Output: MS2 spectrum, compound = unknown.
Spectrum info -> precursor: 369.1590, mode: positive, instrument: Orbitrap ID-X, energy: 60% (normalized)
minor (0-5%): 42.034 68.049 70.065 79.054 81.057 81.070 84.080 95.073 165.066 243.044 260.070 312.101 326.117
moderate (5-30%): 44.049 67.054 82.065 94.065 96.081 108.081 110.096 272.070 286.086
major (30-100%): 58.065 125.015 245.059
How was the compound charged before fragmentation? [M+H]+
Formula, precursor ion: C19H22ClN6+
Product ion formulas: 272.070 C13H11ClN5+, 245.059 C12H10ClN4+, 125.015 C7H6Cl+, 58.065 C3H8N+, 44.049 C2H6N+
Assigned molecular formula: C19H21ClN6
Rings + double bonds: 12
Detected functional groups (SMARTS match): tertiary amine, aniline nitrogen, benzene ring, pyrrolidine, pyrazole, pyrimidine, aryl chloride
Give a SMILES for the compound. CN1CC2CN(c3ncnc4c3cnn4Cc3cccc(Cl)c3)CC2C1
